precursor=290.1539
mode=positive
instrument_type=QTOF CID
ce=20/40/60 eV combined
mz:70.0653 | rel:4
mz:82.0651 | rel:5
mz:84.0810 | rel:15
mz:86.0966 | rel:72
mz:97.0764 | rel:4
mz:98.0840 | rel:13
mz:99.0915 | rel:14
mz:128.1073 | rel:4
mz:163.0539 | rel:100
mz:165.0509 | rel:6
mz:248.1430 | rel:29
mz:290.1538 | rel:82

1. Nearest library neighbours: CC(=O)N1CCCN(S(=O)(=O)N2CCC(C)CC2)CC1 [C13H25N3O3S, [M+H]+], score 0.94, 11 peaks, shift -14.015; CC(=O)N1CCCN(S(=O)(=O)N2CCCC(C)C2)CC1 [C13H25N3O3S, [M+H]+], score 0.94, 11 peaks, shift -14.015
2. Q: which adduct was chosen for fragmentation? [M+H]+
3. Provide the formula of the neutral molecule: C12H23N3O3S
4. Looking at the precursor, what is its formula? C12H24N3O3S+
5. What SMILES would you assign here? CC(=O)N1CCCN(S(=O)(=O)N2CCCCC2)CC1
